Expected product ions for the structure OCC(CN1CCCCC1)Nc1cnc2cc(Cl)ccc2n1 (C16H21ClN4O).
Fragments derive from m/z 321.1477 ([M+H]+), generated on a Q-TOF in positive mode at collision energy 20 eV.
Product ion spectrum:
98.0969 ; intensité 3
142.1233 ; intensité 8
143.0388 ; intensité 47
182.0369 ; intensité 2
197.0493 ; intensité 4
236.0592 ; intensité 79
303.1374 ; intensité 3
321.1488 ; intensité 100
Ion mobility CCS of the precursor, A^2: 175.7
